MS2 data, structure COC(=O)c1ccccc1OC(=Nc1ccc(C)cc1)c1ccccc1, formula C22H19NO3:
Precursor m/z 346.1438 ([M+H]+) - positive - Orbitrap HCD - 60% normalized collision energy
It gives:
m_z <- c(91.054, 194.097, 109.065, 65.038)
y <- c(100, 79, 12, 10)
ann <- c("C7H7+", "C14H12N+", "C7H9O+", "C5H5+")
